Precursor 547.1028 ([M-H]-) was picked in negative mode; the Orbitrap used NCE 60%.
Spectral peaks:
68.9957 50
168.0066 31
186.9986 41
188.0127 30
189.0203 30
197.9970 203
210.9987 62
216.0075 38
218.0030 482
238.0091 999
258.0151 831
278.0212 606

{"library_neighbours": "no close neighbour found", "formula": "C23H16F8N4O3", "fragments": "278.0212 C9H4F8N-, 258.0151 C9H3F7N-, 238.0091 C9H2F6N-, 218.0030 C9HF5N-, 216.0075 C9H2F4NO-, 188.0127 C8H2F4N-, 68.9957 CF3-", "groups": "amide; urea; benzene ring; pyridine; trifluoromethyl; aryl fluoride", "name": "APS6-45", "smiles": "CNC(=O)c1cc(Oc2ccc(NC(=O)Nc3cc(C(F)(C(F)(F)F)C(F)(F)F)ccc3F)cc2)ccn1"}
